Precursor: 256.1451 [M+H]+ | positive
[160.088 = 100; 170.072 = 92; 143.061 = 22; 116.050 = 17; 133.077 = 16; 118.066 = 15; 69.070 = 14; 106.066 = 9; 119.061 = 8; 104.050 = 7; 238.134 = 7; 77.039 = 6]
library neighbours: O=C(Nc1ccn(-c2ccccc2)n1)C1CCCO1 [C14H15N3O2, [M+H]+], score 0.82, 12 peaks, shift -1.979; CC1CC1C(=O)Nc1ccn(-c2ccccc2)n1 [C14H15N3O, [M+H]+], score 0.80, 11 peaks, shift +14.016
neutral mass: 255.1372
formula: C15H17N3O
fragments: 238.134 C15H16N3+, 170.072 C10H8N3+, 160.088 C9H10N3+, 143.061 C9H7N2+, 77.039 C6H5+, 69.070 C5H9+
diagnostic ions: 77.039 = phenyl
smiles: c1cccc(-n2ccc(NC(=O)C3CCCC3)n2)c1
instrument: Bruker timsTOF Pro 2
collision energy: 40 eV
ccs: 163.5
